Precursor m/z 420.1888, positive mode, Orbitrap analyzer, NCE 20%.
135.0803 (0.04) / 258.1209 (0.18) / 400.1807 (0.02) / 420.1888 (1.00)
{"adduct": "[M+H]+", "neutral_mass": "419.1821", "candidate_formulas": "C22H24F3N3O2 (-1.3 ppm), C18H30ClN3O6 (-1.9 ppm), C18H33Cl2F2NO3 (+2.3 ppm); 62 CHNOPSFCl formulas within 5 ppm", "formula": "C22H24F3N3O2", "smiles": "COc1ccc(CC(=O)N2CCC3CN(c4ccc(C(F)(F)F)cn4)CC32)cc1C"}
